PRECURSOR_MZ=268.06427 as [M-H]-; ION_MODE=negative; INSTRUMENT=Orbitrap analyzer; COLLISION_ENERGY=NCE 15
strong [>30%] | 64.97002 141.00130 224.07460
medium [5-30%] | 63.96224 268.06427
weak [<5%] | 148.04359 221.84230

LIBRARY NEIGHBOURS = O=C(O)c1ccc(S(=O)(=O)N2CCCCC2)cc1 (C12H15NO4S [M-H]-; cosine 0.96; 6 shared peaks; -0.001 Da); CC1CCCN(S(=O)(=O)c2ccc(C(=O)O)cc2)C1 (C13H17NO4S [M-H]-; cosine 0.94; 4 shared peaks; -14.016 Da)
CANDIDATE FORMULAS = C10H17F2NOS2 (-1.5 ppm), C15H12ClN3 (-1.6 ppm), C9H13F2NO6 (+1.7 ppm), C12H15NO4S (-2.4 ppm), C10H9F2N5O2 (-3.3 ppm); 8 CHNOPSFCl formulas within 5 ppm
FORMULA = C12H15NO4S
PRECURSOR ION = C12H14NO4S-
FRAGMENTS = 224.07460 C11H14NO2S-, 141.00130 C6H5O2S-, 64.97002 HO2S-, 63.96224 O2S-
NEUTRAL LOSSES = CO2 (carbon dioxide) to 224.07460
SMILES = O=C(O)c1ccccc1S(=O)(=O)N1CCCCC1
